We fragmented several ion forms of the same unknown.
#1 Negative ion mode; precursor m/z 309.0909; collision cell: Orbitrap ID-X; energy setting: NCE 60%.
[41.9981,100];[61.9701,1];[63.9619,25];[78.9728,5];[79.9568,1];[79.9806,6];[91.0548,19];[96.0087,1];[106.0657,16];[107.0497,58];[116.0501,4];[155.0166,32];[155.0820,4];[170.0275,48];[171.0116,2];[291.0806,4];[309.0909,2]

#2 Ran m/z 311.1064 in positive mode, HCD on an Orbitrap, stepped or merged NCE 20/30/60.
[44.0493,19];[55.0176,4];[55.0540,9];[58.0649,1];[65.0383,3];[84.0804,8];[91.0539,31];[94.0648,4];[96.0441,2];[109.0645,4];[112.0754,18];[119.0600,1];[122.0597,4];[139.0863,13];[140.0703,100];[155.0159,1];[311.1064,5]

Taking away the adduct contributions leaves 310.0982 from 309.0909 as [M-H]-, 310.0991 from 311.1064 as [M+H]+.
{"formula": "C14H18N2O4S", "fragments": "from the [M+H]+ precursor, 140.0703 C7H10NO2+, 139.0863 C7H11N2O+, 112.0754 C6H10NO+, 91.0539 C7H7+, 44.0493 C2H6N+", "smiles": "Cc1ccccc1S(=O)(=O)NC(=O)C1CCN(C)C(=O)C1"}
